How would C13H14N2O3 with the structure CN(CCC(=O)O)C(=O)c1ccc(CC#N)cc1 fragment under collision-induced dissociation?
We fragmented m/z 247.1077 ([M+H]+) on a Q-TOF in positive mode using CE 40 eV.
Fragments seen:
- tall [above 30% of base peak]: 116.050 144.046
- medium [5-30%]: 89.039
CCS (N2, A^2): 161.0
